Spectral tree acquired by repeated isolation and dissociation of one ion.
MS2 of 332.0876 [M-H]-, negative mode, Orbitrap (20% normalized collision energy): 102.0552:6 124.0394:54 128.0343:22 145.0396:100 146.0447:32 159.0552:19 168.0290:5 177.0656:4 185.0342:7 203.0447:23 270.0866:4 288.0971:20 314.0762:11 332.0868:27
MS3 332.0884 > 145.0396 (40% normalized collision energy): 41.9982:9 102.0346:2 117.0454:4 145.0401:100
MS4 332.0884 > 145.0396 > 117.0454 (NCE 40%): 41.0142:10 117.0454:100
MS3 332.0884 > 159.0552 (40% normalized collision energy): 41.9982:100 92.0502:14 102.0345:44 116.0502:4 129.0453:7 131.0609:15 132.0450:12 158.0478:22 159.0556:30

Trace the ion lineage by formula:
C15H14N3O6- -(C7H9NO5)-> C8H5N2O- -(CO)-> C7H5N2-
C15H14N3O6- -(C6H7NO5)-> C9H7N2O-
formula: C15H15N3O6
class: Organic acids and derivatives > Carboxylic acids and derivatives > Amino acids, peptides, and analogues
smiles: O=C(O)CCC(NC(=O)Cn1cnc2ccccc2c1=O)C(=O)O
